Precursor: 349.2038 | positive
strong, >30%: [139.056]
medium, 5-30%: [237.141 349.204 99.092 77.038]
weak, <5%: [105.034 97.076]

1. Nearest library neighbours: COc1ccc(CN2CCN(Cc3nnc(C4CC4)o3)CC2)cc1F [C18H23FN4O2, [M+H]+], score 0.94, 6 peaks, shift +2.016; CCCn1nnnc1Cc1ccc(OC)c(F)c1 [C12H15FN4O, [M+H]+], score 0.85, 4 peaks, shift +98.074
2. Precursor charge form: [M+H]+
3. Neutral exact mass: 348.1962
4. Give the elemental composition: C18H25FN4O2
5. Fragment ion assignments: 237.141 C13H18FN2O+, 139.056 C8H8FO+, 105.034 C7H5O+, 99.092 C5H11N2+, 77.038 C6H5+
6. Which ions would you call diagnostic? 77.038 = phenyl
7. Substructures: methoxy; tertiary amine; benzene ring; piperazine; aryl fluoride
8. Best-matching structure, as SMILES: COc1ccc(CN2CCN(Cc3nnc(C(C)C)o3)CC2)cc1F
9. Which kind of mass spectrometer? Bruker timsTOF Pro 2
10. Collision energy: stepped 20/40/60 eV
11. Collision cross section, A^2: 184.3
